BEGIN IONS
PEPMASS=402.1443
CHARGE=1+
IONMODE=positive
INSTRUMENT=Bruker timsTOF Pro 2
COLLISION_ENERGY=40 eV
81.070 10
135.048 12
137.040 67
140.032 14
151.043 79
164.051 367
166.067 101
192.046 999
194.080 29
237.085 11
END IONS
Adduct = [M+H]+
Formula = C18H19F4N3O3
Groups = amide; methoxy; benzene ring; indole; piperidine; trifluoromethyl; aryl fluoride
Smiles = COc1ccc(F)c2[nH]c(C(=O)NCC3CCN(C(=O)C(F)(F)F)CC3)cc12
